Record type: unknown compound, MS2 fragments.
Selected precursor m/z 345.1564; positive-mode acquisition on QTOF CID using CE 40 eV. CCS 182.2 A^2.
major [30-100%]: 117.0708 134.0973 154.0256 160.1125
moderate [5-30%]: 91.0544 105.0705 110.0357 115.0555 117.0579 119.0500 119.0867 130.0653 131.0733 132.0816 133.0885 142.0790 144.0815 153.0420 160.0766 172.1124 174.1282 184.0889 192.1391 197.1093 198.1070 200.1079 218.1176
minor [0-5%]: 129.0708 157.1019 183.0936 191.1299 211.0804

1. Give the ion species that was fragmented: [M+H]+
2. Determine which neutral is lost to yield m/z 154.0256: C12H17NO
3. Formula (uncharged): C17H20N4O4
4. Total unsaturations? 10
5. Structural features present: amide; nitro; benzene ring; morpholine; pyrazole
6. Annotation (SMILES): O=[N+]([O-])c1c(C(=O)N2CC(c3ccccc3C)OCC2C)n[nH]c1C
